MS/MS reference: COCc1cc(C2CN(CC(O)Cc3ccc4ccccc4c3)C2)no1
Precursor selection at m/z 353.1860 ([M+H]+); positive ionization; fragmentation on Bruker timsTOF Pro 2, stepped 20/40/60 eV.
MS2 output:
m/z | intensity
115.0546 | 159
140.0705 | 36
141.0702 | 999
152.0627 | 28
165.0700 | 25
167.0858 | 91
181.0976 | 57
335.1760 | 108
353.1870 | 874
